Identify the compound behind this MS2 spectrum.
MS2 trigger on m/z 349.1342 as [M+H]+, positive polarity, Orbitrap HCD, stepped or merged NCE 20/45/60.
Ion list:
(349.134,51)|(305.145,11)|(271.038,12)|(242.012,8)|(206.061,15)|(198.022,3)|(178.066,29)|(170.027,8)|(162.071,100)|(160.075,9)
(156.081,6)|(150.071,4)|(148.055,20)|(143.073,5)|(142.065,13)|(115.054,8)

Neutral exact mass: 348.1274. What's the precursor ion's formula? C21H18FN2O2+. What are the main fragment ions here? 305.145 C20H18FN2+; 206.061 C11H9FNO2+; 178.066 C10H9FNO+; 162.071 C10H9FN+; 160.075 C10H10NO+; 156.081 C11H10N+; 148.055 C9H7FN+; 142.065 C10H8N+. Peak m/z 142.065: C10H8N+. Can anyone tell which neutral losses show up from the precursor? CO2 (carbon dioxide) to 305.145. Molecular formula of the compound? C21H17FN2O2. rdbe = 14. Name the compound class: Indoles and derivatives / Indolyl carboxylic acids and derivatives. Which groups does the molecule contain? carboxylic acid, benzene ring, pyridine, indole, aryl fluoride. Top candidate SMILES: Cc1c(Cc2ccc3ccccc3n2)c2cc(F)ccc2n1CC(=O)O.
